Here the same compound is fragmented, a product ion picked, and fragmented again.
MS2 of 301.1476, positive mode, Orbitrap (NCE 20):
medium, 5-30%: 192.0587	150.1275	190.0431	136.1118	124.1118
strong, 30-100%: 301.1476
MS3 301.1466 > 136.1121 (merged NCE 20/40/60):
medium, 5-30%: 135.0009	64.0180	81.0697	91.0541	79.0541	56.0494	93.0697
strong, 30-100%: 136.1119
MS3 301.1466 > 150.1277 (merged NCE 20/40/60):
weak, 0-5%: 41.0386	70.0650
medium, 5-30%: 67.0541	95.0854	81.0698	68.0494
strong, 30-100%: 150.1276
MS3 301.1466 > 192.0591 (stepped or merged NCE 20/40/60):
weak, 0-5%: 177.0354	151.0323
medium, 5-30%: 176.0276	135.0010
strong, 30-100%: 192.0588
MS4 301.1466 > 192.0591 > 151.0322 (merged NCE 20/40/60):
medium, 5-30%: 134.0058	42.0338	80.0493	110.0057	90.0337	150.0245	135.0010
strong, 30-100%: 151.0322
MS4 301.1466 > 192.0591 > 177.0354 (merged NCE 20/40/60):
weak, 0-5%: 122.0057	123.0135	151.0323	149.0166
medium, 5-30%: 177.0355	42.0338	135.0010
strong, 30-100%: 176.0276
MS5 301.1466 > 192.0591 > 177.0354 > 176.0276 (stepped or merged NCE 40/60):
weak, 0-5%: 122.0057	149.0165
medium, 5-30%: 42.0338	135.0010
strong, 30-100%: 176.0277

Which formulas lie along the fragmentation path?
C16H21N4S+ -(C7H7N3S)-> C9H14N+
C16H21N4S+ -(C6H5N3S)-> C10H16N+
C16H21N4S+ -(C7H11N)-> C9H10N3S+ -(C2H3N)-> C7H7N2S+
C16H21N4S+ -(C7H11N)-> C9H10N3S+ -(CH3)-> C8H7N3S+ -(H)-> C8H6N3S+
ADDUCT: [M+H]+
FORMULA: C16H20N4S
SMILES: C1CCC2CN(C3CN(c4ncnc5sccc45)C3)CC12
NAME: 3-{octahydrocyclopenta[c]pyrrol-2-yl}-1-{thieno[2,3-d]pyrimidin-4-yl}azetidine
